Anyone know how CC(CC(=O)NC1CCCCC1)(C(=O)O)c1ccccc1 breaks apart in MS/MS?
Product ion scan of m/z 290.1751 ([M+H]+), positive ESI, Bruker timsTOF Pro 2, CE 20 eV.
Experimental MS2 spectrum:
high [30-100%] | 119.0860 [C9H11+],272.1647 [C17H22NO2+],244.1698 [C16H22NO+]
mid [5-30%] | 190.0867 [C11H12NO2+],83.0858 [C6H11+],290.1754 [C17H24NO3+],100.1126 [C6H14N+],163.0758 [C10H11O2+],126.0918 [C7H12NO+],121.0651 [C8H9O+]
low [0-5%] | 191.0710 [C11H11O3+],162.0914 [C10H12NO+]
